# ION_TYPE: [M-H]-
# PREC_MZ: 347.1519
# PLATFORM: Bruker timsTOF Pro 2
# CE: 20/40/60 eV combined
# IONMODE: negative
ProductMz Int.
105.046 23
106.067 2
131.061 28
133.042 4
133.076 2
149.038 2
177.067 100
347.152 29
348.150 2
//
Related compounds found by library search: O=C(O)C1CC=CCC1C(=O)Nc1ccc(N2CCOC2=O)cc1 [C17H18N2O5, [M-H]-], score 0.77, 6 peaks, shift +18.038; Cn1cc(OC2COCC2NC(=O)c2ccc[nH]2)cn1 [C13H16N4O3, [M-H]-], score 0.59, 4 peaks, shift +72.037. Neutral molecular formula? C20H20N4O2. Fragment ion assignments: 177.067 C9H9N2O2-; 133.042 C7H5N2O-; 131.061 C8H7N2-; 105.046 C6H5N2-. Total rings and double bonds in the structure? 13. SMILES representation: Cc1cccc(-c2[nH]ncc2CNc2ccc(N3CCOC3=O)cc2)c1.
